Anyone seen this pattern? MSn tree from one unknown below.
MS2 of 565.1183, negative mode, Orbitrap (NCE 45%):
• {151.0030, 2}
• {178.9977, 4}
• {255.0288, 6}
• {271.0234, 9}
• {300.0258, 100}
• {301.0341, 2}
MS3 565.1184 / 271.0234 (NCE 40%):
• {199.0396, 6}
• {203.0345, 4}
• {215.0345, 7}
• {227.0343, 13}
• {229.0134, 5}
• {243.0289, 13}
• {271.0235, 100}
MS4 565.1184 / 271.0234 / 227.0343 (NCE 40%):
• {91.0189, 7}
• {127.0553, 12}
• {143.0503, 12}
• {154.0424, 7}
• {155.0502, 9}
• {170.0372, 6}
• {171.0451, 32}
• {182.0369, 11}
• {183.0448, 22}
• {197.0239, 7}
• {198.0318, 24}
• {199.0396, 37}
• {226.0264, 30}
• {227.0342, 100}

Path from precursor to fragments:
C25H25O15-, minus C11H18O9 gives C14H7O6-, minus CO2 gives C13H7O4-
ADDUCT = [M-H]-
FORMULA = C25H26O15
NP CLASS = Shikimates and Phenylpropanoids; Flavonoids; Flavonols
SMILES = O=c1c(OC2OC(CO)C(O)C2OC2OCC(O)C(O)C2O)c(-c2ccc(O)c(O)c2)oc2cc(O)cc(O)c12
NAME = Quercetin 3-xylosyl-(1->2)-alpha-L-arabinofuranoside
